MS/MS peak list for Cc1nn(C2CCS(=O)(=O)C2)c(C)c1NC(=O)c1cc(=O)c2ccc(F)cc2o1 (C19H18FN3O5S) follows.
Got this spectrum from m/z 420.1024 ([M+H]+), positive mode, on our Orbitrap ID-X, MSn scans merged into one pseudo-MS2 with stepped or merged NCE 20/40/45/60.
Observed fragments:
41.0386 (6); 53.0386 (7); 55.0542 (7); 71.0490 (10); 95.0603 (20); 107.0291 (5); 109.0447 (8); 119.0160 (100); 138.0661 (5); 165.0346 (18); 302.0937 (51); 420.1024 (39)
